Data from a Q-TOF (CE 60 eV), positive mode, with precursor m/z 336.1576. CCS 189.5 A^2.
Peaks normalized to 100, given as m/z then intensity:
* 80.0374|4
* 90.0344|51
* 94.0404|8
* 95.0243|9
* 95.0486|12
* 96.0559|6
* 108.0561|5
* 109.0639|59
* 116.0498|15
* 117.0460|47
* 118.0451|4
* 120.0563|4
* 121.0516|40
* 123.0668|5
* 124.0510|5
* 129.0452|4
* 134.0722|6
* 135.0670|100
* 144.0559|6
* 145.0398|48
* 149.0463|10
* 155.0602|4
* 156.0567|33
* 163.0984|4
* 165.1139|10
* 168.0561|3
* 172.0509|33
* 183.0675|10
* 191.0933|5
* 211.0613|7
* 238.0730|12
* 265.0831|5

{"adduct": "[M+H]+", "candidate_formulas": "C15H26ClNO5 (+1.1 ppm), C16H21F4NO2 (-1.5 ppm), C19H20F3NO (+1.9 ppm), C17H17N7O (+2.6 ppm); 46 CHNOPSFCl formulas within 10 ppm", "formula": "C17H17N7O", "precursor_ion": "C17H18N7O+", "smiles": "O=C(Nc1cncnc1N1CCCC1)c1ccc(-n2cnnc2)cc1"}
